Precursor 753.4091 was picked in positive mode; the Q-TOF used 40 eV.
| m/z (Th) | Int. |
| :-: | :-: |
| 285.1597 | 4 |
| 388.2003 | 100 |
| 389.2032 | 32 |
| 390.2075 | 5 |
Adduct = [2M+Na]+
Formula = C22H27N3O2
Rdbe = 11
Groups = amide, methoxy, benzene ring, indole
Smiles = COc1ccc2[nH]cc(CC(=O)N3CCCCCC3c3cccn3C)c2c1
Name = 2-(5-methoxy-1H-indol-3-yl)-1-[2-(1-methyl-1H-pyrrol-2-yl)azepan-1-yl]ethan-1-one
